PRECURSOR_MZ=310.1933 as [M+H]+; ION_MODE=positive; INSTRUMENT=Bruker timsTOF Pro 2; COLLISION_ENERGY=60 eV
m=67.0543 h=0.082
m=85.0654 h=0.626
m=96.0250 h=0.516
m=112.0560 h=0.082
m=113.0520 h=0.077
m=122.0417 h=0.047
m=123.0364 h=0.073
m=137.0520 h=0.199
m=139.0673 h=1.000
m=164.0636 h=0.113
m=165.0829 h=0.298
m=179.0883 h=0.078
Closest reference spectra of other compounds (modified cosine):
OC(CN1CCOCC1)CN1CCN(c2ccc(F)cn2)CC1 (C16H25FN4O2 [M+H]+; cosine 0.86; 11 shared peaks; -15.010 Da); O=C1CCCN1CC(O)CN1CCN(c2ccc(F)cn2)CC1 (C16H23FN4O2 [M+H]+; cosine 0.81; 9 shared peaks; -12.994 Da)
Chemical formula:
C16H24FN3O2
Major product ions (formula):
139.0673 C7H8FN2+; 96.0250 C5H3FN+; 85.0654 C5H9O+
Lost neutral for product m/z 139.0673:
C9H17NO2
Which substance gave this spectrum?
1-(5-fluoropyridin-2-yl)-4-[2-(oxan-2-yloxy)ethyl]piperazine
Compound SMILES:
Fc1ccc(N2CCN(CCOC3CCCCO3)CC2)nc1
